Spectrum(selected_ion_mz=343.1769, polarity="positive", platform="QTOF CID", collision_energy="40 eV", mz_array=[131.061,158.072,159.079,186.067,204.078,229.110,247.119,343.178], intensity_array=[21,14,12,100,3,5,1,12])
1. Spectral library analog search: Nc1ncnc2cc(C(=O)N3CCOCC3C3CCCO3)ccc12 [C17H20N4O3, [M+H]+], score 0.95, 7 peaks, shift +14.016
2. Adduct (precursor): [M+H]+
3. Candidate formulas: C10H24ClFN8O2 (+0.4 ppm), C18H22N4O3 (+1.3 ppm), C17H27ClN2O3 (-4.1 ppm), C10H27ClN8OS (-6.1 ppm), C11H27FN6OS2 (+7.1 ppm); 49 CHNOPSFCl formulas within 10 ppm
4. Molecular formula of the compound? C18H22N4O3
5. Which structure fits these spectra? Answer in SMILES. CNc1ncnc2cc(C(=O)N3CCOCC3C3CCCO3)ccc12
